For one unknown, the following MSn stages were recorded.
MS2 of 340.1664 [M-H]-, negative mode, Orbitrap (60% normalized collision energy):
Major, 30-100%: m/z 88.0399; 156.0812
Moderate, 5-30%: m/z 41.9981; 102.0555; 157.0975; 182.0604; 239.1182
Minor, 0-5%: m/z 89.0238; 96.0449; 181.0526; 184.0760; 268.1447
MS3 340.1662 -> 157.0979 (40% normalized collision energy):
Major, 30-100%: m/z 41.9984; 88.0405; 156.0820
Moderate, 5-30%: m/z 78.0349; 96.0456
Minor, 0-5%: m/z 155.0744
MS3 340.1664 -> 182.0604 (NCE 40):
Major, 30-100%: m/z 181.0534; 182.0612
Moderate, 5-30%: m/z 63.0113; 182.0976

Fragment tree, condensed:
C19H22N3O3- -(C12H9NO)-> C7H13N2O2-
C19H22N3O3- -(C7H14N2O2)-> C12H8NO-
1. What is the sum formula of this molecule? C19H23N3O3
2. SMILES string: COCC(=O)N1CCN(C(=O)c2c[nH]cc2Cc2ccccc2)CC1
